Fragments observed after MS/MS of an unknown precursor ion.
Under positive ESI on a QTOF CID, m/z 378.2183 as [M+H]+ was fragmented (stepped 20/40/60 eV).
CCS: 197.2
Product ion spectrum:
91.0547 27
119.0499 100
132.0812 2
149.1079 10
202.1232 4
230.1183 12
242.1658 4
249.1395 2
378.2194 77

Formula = C23H27N3O2
Smiles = Cc1ccc(C(=O)N2CCCC(C(=O)Nc3cc4c(cn3)CCCC4)C2)cc1
